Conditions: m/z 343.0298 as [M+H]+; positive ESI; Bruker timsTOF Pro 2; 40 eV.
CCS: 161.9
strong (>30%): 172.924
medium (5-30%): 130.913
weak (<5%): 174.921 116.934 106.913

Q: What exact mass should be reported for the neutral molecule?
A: 342.0215
Q: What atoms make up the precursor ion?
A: C13H16BrN2O4+
Q: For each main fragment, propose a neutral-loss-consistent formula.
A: 172.924 C5H2BrO2+
Q: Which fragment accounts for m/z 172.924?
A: C5H2BrO2+
Q: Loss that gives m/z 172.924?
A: C8H14N2O2
Q: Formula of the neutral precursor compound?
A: C13H15BrN2O4
Q: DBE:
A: 7
Q: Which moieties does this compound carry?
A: amide, imide, furan, aryl bromide
Q: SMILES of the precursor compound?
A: CCCN(C(=O)c1ccoc1Br)C1CC(=O)N(C)C1=O
